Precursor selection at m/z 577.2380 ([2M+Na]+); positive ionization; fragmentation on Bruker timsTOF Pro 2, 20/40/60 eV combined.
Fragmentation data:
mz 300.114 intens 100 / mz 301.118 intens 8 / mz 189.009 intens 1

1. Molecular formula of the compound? C14H19N3OS
2. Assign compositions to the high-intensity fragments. 300.114 C14H19N3NaOS+
3. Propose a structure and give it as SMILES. CSc1ccc(NC(=O)N2CC3C(C2)C3(C)C)nc1
